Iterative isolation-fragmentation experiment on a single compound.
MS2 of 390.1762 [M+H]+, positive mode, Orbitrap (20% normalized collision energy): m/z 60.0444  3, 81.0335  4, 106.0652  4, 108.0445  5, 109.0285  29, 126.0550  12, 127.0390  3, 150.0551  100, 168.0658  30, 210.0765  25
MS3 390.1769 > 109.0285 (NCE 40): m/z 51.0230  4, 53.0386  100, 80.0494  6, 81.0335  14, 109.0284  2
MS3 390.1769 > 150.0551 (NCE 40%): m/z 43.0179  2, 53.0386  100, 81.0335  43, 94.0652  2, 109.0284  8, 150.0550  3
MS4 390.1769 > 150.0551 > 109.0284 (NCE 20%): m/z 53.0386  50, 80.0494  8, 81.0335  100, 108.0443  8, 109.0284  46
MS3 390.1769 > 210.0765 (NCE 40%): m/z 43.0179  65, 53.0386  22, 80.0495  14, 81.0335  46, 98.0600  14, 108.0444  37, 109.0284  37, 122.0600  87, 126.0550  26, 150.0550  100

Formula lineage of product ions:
C17H28NO9+ -(C11H23NO7)-> C6H5O2+
C17H28NO9+ -(C9H20O7)-> C8H8NO2+ -(C2H3N)-> C6H5O2+
C17H28NO9+ -(C7H16O5)-> C10H12NO4+
Q: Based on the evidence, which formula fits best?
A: C17H27NO9
Q: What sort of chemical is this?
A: Carbohydrates and carbohydrate conjugates
Q: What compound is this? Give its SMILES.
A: CC(=O)NC1C(OC(C)C)OC(COC(C)=O)C(OC(C)=O)C1OC(C)=O
